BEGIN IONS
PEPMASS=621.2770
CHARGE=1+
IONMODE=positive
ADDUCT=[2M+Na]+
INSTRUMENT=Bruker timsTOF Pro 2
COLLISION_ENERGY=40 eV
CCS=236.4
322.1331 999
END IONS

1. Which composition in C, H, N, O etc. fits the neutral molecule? C17H18FN3O
2. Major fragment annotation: 322.1331 C17H18FN3NaO+
